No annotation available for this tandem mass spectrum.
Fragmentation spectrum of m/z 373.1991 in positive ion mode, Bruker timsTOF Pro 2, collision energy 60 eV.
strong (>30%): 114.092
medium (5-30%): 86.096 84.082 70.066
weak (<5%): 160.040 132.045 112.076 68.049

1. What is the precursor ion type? [M+H]+
2. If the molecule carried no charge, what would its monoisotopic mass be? 372.1910
3. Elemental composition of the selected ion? C18H25N6O3+
4. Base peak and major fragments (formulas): 114.092 C6H12NO+; 84.082 C5H10N+; 70.066 C4H8N+
5. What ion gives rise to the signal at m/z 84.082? C5H10N+
6. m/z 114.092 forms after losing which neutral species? C12H13N5O2
7. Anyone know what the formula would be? C18H24N6O3
8. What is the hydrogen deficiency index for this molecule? 10
9. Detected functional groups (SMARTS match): amide; tertiary amine; urea; benzene ring; morpholine; pyrazole
10. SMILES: NC(=O)NCc1ccc(C(=O)Nc2cnn(CCN3CCOCC3)c2)cc1
